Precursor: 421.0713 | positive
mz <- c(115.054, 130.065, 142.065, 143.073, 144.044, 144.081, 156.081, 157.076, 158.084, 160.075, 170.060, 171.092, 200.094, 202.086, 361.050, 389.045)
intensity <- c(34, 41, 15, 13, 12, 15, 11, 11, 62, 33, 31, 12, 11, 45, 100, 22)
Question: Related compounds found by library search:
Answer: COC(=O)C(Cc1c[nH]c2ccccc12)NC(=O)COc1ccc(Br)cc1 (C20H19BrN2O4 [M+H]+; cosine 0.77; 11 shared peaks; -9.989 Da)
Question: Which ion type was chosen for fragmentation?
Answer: [M+H]+
Question: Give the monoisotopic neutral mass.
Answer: 420.0644
Question: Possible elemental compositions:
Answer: C19H18ClN2O5P (-0.4 ppm), C20H18Cl2N2O4 (-0.8 ppm), C12H21ClF4O7S (+1.8 ppm), C16H19ClF2N4OS2 (-4.0 ppm); 149 CHNOPSFCl formulas within 5 ppm
Question: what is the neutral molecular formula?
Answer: C20H18Cl2N2O4
Question: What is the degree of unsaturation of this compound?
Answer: 12
Question: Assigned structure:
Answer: COC(=O)C(Cc1c[nH]c2ccccc12)NC(=O)COc1ccc(Cl)cc1Cl
Question: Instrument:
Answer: Orbitrap ID-X, MSn scans merged into one pseudo-MS2
Question: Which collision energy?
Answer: merged NCE 15/20/40/60
